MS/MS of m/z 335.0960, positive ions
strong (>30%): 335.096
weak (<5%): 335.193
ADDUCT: [M+H]+
FORMULA: C18H14N4OS
INSTRUMENT: Orbitrap ID-X
COLLISION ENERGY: 20% (normalized)
